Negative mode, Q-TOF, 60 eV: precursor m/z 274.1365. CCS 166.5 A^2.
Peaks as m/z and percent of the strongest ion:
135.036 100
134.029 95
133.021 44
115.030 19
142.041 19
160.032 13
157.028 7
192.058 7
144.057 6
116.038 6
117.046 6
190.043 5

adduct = [M-H]-
candidate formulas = C15H18FN3O (+1.4 ppm), C14H23ClFNO (-5.2 ppm), C10H21N5O2S (+7.9 ppm); 12 CHNOPSFCl formulas within 10 ppm
formula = C15H18FN3O
fragments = 142.041 C8H4N3-, 135.036 C7H4FN2-, 134.029 C7H3FN2-, 133.021 C7H2FN2-, 115.030 C7H3N2-
smiles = O=C(c1ccc2[nH]cnc2c1F)N(C)C1(C)CCCC1
